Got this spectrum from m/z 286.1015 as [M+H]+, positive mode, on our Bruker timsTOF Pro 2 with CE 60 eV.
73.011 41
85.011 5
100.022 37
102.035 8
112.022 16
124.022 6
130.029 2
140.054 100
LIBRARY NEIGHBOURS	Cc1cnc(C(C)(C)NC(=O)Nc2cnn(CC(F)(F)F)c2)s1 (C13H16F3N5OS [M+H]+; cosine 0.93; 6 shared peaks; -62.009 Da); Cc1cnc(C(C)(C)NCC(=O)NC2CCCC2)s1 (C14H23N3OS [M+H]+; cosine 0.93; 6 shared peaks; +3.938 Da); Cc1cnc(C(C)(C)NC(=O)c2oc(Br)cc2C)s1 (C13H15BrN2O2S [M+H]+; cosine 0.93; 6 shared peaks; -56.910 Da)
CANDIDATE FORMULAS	C12H16FN3O2S (-1.8 ppm), C15H15N3OS (+2.2 ppm), C20H12FN (-4.0 ppm), C7H19N5O3S2 (+4.5 ppm), C10H21FNO3PS (-7.6 ppm); 30 CHNOPSFCl formulas within 10 ppm
FORMULA	C15H15N3OS
PRECURSOR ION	C15H16N3OS+
GROUPS	amide; nitrile; benzene ring; thiazole
SMILES	Cc1cnc(C(C)(C)NC(=O)c2cccc(C#N)c2)s1
NAME	3-cyano-N-[2-(5-methyl-1,3-thiazol-2-yl)propan-2-yl]benzamide
